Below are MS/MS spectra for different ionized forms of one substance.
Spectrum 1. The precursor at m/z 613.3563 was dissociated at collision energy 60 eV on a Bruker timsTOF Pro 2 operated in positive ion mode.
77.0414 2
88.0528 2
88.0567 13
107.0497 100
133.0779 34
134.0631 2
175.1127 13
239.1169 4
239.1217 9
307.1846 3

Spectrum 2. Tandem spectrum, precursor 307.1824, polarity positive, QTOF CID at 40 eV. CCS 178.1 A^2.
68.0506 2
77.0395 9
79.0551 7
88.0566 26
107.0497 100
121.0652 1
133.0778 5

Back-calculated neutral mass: 306.1745 from 613.3563 as [2M+H]+; 306.1751 from 307.1824 as [M+H]+.
formula: C17H23FN2O2
fragments: from the [M+H]+ precursor, 133.0778 C5H10FN2O+, 107.0497 C7H7O+, 88.0566 C4H7FN+
smiles: c1ccc(CNC(=O)C2CC(F)CN2)c(OC2CCCC2)c1
